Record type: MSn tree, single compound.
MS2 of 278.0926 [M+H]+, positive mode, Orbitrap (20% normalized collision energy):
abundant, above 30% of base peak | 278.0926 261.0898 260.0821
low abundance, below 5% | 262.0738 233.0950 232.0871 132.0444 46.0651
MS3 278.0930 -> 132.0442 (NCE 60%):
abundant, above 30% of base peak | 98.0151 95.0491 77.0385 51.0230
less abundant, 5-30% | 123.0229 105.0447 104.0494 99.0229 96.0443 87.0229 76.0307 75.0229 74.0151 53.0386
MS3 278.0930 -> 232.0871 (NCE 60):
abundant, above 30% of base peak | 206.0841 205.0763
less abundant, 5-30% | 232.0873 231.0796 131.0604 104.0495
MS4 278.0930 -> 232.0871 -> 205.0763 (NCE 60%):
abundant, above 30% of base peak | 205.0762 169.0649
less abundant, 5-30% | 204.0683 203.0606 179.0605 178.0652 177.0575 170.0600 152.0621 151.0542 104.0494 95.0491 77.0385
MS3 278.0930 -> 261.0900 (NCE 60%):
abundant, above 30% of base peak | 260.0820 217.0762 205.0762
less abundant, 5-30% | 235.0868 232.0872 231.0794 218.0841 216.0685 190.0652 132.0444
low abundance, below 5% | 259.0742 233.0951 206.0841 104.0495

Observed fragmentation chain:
C16H12N3O2+ -(C8H6N2O)-> C8H6NO+
C16H12N3O2+ -(CH2O2)-> C15H10N3+ -(CHN)-> C14H9N2+
C16H12N3O2+ -(HO)-> C16H11N3O+
FORMULA	C16H11N3O2
CLASS	Organoheterocyclic compounds > Indoles and derivatives > Hydroxyindoles
SMILES	O=Nc1c(-c2c(O)[nH]c3ccccc23)[nH]c2ccccc12
NAME	INDIRUBIN-3'-MONOXIME
